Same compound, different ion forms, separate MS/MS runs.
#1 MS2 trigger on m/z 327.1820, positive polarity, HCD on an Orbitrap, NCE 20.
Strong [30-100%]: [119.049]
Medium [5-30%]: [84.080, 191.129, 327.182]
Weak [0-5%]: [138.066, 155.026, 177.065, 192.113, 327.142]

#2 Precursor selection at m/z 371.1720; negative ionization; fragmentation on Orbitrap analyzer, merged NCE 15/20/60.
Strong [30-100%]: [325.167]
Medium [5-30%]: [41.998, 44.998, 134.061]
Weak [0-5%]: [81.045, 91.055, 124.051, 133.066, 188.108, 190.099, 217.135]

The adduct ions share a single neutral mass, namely 326.1747 from 327.1820 as [M+H]+, 326.1738 from 371.1720 as [M+HCOO]-.
Question: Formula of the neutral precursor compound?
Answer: C18H22N4O2
Question: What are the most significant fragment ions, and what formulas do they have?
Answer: from the [M+H]+ precursor, 192.113 C10H14N3O+, 191.129 C10H15N4+, 119.049 C8H7O+, 84.080 C5H10N+
Question: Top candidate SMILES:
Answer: Cc1cc(C(=O)N2CCC(NC(=O)c3ccccc3C)CC2)n[nH]1
